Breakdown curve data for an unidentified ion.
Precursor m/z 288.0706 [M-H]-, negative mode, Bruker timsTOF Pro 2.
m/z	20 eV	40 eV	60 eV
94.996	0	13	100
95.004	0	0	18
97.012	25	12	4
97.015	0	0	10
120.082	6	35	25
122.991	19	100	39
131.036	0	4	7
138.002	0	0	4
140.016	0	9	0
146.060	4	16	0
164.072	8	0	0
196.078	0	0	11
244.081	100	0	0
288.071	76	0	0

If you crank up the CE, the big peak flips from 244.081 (C14H14NOS-) to 94.996 (C5H3S-).
Label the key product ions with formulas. 244.081 C14H14NOS-, 122.991 C6H3OS-, 120.082 C8H10N-, 97.012 C5H5S-, 94.996 C5H3S-. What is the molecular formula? C15H15NO3S. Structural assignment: Cc1cc(C)c(C(=O)O)cc1NC(=O)Cc1ccsc1. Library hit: 2,4-dimethyl-5-[2-(thiophen-3-yl)acetamido]benzoic acid.
